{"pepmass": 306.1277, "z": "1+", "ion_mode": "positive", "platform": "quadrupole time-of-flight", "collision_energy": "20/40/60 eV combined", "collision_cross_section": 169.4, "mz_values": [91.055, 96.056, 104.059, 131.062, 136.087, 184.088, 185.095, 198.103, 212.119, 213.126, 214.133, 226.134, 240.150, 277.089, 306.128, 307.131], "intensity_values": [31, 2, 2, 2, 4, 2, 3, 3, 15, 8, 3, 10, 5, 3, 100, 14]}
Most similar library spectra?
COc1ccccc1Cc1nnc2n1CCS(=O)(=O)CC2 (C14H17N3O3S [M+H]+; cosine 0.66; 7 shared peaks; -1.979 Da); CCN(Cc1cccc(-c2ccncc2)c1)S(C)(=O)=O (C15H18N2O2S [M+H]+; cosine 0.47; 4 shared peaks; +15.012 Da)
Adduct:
[M+H]+
Calc. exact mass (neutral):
305.1198
Candidate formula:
C15H19N3O2S
Calc. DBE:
8
Proposed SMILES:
CCC(c1ccccc1)c1nnc2n1CCS(=O)(=O)CC2
